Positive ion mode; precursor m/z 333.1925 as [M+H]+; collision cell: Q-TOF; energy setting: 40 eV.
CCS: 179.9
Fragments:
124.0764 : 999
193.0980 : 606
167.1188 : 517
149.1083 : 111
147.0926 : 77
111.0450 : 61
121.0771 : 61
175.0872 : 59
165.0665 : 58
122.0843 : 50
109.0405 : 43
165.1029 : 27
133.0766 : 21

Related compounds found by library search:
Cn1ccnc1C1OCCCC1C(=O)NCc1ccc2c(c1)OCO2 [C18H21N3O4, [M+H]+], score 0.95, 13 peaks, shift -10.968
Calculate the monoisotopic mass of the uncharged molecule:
332.1848
Suggest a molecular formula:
C17H24N4O3
Can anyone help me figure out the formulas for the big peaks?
193.0980 C10H13N2O2+; 175.0872 C10H11N2O+; 167.1188 C9H15N2O+; 149.1083 C9H13N2+; 147.0926 C9H11N2+; 124.0764 C7H10NO+; 121.0771 C7H9N2+; 111.0450 C6H7O2+
Deduced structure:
N(Cc1oc(CC)nc1C)C(=O)C1CCCOC1c1nccn1C
